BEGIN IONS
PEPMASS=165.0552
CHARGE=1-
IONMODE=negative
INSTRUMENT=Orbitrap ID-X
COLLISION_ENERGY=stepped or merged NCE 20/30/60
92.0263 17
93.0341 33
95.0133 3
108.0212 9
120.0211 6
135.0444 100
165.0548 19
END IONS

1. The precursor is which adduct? [M-H]-
2. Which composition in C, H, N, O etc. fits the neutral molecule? C9H10O3
3. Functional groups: ketone, phenol, alcohol, benzene ring
4. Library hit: 3,4'-Dihydroxypropiophenone
5. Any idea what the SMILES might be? O=C(CCO)c1ccc(O)cc1
